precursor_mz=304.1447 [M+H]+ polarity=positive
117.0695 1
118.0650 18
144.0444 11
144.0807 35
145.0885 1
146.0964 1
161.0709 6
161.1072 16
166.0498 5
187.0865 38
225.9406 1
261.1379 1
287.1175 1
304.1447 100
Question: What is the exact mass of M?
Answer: 303.1372
Question: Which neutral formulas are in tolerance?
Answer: C8H22FN5O4S (-0.8 ppm), C19H17N3O (+0.9 ppm), C10H23ClFN3O4 (+4.3 ppm); 14 CHNOPSFCl formulas within 5 ppm
Question: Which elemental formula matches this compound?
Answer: C19H17N3O
Question: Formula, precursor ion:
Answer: C19H18N3O+
Question: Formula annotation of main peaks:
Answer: 187.0865 C11H11N2O+, 144.0807 C10H10N+, 118.0650 C8H8N+
Question: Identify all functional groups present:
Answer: amide, benzene ring, indole
Question: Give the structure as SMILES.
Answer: C1CC(=NNC(=O)c2c[nH]c3ccccc23)c2ccccc2C1
Question: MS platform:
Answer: Orbitrap ID-X
Question: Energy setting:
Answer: 20% (normalized)
